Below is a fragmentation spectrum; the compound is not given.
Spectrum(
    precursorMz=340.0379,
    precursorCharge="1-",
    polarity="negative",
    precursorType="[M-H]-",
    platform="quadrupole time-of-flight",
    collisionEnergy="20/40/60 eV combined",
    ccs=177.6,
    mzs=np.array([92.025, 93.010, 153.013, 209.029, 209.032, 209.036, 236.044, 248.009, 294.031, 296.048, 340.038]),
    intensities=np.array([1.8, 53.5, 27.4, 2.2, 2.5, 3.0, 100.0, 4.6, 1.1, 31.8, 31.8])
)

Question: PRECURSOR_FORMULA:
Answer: C14H9F3N3O2S-
Question: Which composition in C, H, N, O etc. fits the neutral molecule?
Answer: C14H10F3N3O2S
Question: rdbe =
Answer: 10
Question: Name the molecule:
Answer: 5-oxo-N-[3-(trifluoromethyl)phenyl]-2H,3H,5H-[1,3]thiazolo[3,2-a]pyrimidine-6-carboxamide
Question: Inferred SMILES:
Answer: O=C(Nc1cccc(C(F)(F)F)c1)c1cnc2n(c1=O)CCS2
